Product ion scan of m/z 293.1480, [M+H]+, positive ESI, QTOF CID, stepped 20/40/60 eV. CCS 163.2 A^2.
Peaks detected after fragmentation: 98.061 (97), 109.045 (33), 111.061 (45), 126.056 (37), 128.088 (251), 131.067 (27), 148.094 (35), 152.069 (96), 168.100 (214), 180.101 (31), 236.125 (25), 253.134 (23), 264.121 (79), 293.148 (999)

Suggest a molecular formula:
C13H19F3N2O2
Title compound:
5-[2,2-dimethyl-3-(trifluoromethyl)pyrrolidine-1-carbonyl]piperidin-2-one
Connectivity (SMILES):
CC1(C)C(C(F)(F)F)CCN1C(=O)C1CCC(=O)NC1
